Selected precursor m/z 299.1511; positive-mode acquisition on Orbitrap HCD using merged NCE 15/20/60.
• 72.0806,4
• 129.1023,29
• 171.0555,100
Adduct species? [M+H]+. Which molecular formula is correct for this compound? C16H18N4O2. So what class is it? Carboxylic acids and derivatives / Amino acids, peptides, and analogues. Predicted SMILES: O=C(NCC(=O)N1CCCC1)Nc1ccc2cnccc2c1.
